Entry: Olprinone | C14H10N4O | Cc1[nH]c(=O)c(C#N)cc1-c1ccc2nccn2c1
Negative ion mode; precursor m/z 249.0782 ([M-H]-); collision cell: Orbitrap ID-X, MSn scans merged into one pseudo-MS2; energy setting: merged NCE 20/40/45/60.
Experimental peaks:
249.0775 100
169.0407 17
156.0329 17
206.0719 15
208.0513 14
194.0482 10
155.0615 6
41.9982 6
